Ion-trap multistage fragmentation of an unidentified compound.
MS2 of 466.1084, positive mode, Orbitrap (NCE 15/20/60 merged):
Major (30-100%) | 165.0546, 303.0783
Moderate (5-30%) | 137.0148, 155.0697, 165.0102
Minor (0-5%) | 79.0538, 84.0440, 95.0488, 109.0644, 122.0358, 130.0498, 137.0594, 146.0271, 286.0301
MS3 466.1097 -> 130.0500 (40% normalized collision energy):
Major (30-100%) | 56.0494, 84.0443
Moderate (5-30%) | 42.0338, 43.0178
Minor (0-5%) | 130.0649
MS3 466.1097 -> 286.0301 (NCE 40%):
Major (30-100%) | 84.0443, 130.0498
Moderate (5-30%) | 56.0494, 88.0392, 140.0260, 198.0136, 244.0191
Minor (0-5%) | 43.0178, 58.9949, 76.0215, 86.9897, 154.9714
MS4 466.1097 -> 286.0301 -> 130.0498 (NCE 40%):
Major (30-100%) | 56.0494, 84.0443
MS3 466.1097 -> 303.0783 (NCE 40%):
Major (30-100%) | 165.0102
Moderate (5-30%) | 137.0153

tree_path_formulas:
C22H25ClNO6S+ -(C17H17ClO3S)-> C5H8NO3+
C22H25ClNO6S+ -(C10H12O3)-> C12H13ClNO3S+ -(C7H5ClS)-> C5H8NO3+
C22H25ClNO6S+ -(C5H9NO3S)-> C17H16ClO3+
1. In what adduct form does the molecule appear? [M+H]+
2. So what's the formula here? C22H24ClNO6S
3. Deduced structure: Clc1ccc(C(CC(=O)c2ccc(OC)c(OC)c2)SCC(NC(C)=O)C(=O)O)cc1
